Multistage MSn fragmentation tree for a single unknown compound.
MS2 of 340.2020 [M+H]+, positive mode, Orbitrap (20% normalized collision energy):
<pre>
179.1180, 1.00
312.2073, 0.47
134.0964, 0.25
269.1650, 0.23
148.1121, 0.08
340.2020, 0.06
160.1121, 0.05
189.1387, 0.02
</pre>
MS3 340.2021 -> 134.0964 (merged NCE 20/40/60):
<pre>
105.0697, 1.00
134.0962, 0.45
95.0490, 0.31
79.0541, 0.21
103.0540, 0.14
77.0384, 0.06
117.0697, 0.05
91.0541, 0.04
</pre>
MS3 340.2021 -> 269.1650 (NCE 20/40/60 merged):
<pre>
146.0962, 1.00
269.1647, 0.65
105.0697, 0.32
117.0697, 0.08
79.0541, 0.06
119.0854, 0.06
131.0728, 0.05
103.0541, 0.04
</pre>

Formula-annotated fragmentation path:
C20H26N3O2+ -(C11H14N2O2)-> C9H12N+
C20H26N3O2+ -(C3H5NO)-> C17H21N2O+
Q: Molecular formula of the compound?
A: C20H25N3O2
Q: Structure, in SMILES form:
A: O=C1NCCCN(Cc2noc3c2CCCC3)C1Cc1ccccc1
